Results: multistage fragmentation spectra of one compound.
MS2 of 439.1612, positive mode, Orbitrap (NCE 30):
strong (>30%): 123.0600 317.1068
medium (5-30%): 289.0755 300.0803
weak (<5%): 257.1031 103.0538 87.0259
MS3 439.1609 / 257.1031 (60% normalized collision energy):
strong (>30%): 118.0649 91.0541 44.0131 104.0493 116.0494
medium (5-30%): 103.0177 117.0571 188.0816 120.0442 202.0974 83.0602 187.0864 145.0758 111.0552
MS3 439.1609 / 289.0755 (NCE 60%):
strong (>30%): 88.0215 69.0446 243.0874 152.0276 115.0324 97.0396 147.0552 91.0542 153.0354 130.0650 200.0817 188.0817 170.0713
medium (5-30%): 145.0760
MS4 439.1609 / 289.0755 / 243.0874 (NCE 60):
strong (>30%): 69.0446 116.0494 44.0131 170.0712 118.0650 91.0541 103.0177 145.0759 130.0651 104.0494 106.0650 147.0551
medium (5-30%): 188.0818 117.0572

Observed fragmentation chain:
C23H24FN4O2S+, minus C10H11FS gives C13H13N4O2+
C23H24FN4O2S+, minus C10H11F gives C13H13N4O2S+, minus CH2S gives C12H11N4O2+
- In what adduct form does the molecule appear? [M+H]+
- Based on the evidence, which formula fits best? C23H23FN4O2S
- What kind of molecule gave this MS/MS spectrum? Benzene and substituted derivatives / Benzoic acids and derivatives
- Predicted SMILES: c1cc(Oc2nccnc2N2CCSCC2)ccc1C(=O)NC(C)c1ccc(F)cc1
